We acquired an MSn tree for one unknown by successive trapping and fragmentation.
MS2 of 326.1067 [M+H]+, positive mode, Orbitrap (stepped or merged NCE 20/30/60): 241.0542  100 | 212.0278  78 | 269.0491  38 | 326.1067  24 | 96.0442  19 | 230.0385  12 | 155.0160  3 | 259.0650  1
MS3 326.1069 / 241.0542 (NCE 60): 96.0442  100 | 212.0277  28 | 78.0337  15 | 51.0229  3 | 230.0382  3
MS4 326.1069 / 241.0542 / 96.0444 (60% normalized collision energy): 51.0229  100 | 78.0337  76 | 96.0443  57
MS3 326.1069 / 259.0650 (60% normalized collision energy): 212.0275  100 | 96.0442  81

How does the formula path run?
C16H16N5OS+, minus C4H7NO gives C12H9N4S+
Formula: C16H15N5OS
2D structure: O=C(CNc1nc(-c2ccccn2)nc2sccc12)NC1CC1
